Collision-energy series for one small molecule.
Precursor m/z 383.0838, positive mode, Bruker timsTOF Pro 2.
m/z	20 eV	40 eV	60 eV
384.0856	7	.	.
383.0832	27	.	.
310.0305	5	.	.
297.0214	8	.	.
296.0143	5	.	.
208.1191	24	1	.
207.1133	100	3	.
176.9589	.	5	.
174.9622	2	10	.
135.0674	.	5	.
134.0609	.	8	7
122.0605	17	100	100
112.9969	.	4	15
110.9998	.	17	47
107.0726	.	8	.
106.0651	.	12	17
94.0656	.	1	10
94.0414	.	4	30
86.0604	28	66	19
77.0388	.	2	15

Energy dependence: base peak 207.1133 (C11H15N2O2+) at low CE -> 122.0605 (C7H8NO+) at high CE.
Adduct	[M+H]+
Formula	C17H19ClN2O4S
Smiles	CCNC(=O)COc1ccc(N(C)S(=O)(=O)c2ccc(Cl)cc2)cc1
